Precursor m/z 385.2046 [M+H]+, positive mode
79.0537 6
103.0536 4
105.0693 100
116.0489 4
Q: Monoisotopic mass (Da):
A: 384.1984
Q: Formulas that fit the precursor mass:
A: C18H26F2N4O3 (+0.1 ppm), C12H27F2N8O2P (+2.8 ppm), C21H28N4OS (-2.8 ppm); 33 CHNOPSFCl formulas within 5 ppm
Q: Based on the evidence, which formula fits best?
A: C21H28N4OS
Q: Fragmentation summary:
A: 116.0489 C8H6N+, 105.0693 C8H9+, 103.0536 C8H7+, 79.0537 C6H7+
Q: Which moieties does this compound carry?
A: tertiary amine; benzene ring; pyrimidine
Q: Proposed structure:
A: CC(C)c1nn2c(=O)cc(CN(Cc3ccc(C)cc3)CC(C)C)nc2s1
Q: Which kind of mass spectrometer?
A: Orbitrap ID-X
Q: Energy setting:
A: 60% (normalized)
